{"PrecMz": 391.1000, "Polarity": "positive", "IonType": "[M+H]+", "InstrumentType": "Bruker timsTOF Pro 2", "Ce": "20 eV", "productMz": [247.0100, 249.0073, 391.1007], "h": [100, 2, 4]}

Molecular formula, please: C18H19ClN4O2S. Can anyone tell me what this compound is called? 4-{[6-(4-chlorophenyl)imidazo[2,1-b][1,3]thiazol-5-yl]methyl}-N-methylmorpholine-2-carboxamide. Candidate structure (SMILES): CNC(=O)C1CN(Cc2c(-c3ccc(Cl)cc3)nc3sccn23)CCO1.
